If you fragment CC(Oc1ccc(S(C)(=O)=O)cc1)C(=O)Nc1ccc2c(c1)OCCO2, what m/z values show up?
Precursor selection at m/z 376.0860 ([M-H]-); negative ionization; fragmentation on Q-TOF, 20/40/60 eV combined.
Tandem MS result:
mzs <- c(92.0274, 108.0223, 155.9890, 169.0538, 171.0125, 276.0343, 304.0651, 376.0870)
intensities <- c(14, 19, 26, 2, 100, 8, 16, 9)
label <- c("C6H4O-", "C6H4O2-", "C6H4O3S-", NA, "C7H7O3S-", NA, "C15H14NO4S-", "C18H18NO6S-")
CCS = 194.3
